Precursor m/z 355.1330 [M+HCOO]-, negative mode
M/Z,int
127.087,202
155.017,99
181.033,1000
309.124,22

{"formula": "C15H22N2O3S", "fragments": "181.033 C9H9O2S-, 155.017 C7H7O2S-, 127.087 C6H11N2O-", "rdbe": "6", "groups": "sulfone, urea, benzene ring", "smiles": "O=C(NCCS(=O)(=O)Cc1ccccc1)NC1CCCC1", "name": "3-cyclopentyl-1-(2-phenylmethanesulfonylethyl)urea", "instrument": "Bruker timsTOF Pro 2", "collision_energy": "20/40/60 eV combined", "ccs": "181.8"}
